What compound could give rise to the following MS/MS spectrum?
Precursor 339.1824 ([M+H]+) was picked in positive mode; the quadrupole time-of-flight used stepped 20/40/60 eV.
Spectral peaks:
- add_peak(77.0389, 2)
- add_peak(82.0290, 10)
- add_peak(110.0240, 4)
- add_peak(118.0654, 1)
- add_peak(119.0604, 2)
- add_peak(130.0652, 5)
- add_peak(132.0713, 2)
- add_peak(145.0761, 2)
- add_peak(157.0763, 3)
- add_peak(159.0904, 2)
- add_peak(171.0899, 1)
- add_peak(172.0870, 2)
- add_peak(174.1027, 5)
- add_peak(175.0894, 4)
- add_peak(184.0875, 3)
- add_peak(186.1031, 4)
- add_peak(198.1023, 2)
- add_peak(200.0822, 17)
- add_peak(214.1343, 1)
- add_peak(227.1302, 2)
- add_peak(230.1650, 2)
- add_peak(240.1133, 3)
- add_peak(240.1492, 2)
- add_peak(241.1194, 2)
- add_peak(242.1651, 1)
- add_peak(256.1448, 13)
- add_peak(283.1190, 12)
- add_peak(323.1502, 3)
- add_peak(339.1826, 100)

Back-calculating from [M+H]+, 339.1824 - 1.0073 yields a neutral mass of 338.1751 Da.
For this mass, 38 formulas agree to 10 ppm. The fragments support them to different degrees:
C10H24FN8O2P +2.2 ppm, 77%
C19H22N4O2 +2.5 ppm, 91%
C9H20F2N10O2 +3.7 ppm, 81%
C12H19FN10O +7.1 ppm, 77%
Fragment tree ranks C19H22N4O2 first (+2.5 ppm, RDBE 11).
Peak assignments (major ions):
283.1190 C15H15N4O2+, loss of butene (C4H8)
256.1448 C15H18N3O+, loss of C4H5NO
200.0822 C11H10N3O+, loss of C8H13NO
184.0875 C11H10N3+, loss of C8H13NO2
174.1027 C10H12N3+, loss of C9H11NO2
157.0763 C10H9N2+, loss of C9H14N2O2
110.0240 C5H4NO2+, loss of C14H19N3
82.0290 C4H4NO+, loss of C15H19N3O
Final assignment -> N-(3-tert-butyl-4-methyl-1-phenyl-1H-pyrazol-5-yl)-3-methyl-1,2-oxazole-5-carboxamide, C19H22N4O2, Cc1cc(C(=O)Nc2c(C)c(C(C)(C)C)nn2-c2ccccc2)on1
